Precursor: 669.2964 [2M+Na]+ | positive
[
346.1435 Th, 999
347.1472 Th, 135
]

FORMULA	C17H22FNO4
PRECURSOR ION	C34H44F2N2NaO8+
INSTRUMENT	Bruker timsTOF Pro 2
COLLISION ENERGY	40 eV
CCS	258.3
